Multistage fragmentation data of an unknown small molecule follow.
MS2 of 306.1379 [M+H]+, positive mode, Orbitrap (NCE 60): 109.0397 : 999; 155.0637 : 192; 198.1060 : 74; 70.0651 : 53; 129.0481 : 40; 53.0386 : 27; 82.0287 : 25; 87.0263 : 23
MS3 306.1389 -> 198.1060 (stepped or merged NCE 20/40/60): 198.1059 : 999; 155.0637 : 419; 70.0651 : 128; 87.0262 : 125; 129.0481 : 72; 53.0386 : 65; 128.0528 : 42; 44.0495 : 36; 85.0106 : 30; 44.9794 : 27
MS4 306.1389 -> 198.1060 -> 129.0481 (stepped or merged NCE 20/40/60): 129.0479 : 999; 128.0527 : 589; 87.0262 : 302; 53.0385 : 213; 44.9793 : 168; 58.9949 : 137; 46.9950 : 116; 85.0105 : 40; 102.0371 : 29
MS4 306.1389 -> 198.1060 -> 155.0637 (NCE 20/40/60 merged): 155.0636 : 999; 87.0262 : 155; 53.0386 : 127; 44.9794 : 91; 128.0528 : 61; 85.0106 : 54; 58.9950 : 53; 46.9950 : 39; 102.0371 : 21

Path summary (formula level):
C14H20N5OS+ -(C5H4N2O)-> C9H16N3S+ -(C4H7N)-> C5H9N2S+
C14H20N5OS+ -(C5H4N2O)-> C9H16N3S+ -(C2H5N)-> C7H11N2S+
Give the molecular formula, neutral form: C14H19N5OS. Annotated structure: Cc1nc(N2CCN(C(=O)c3cn[nH]c3C)CC2)sc1C.
